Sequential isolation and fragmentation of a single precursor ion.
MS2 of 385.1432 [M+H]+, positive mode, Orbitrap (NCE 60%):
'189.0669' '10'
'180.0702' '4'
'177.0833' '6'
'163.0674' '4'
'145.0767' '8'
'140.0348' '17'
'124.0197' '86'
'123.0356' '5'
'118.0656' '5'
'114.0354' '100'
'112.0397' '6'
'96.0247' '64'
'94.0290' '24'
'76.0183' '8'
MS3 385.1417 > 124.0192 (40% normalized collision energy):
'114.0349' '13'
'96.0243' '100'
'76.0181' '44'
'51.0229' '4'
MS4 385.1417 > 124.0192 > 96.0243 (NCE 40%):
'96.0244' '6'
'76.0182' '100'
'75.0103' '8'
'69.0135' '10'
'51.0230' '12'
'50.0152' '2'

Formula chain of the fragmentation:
C18H18FN6O3+ -(C12H15N5O2)-> C6H3FNO+ -(CO)-> C5H3FN+
Which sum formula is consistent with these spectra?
C18H17FN6O3
2D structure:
CCN(CCc1cn(-c2cncc(C(=O)O)c2)nn1)C(=O)c1cncc(F)c1
Common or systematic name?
5-(4-{2-[N-ethyl-1-(5-fluoropyridin-3-yl)formamido]ethyl}-1H-1,2,3-triazol-1-yl)pyridine-3-carboxylic acid
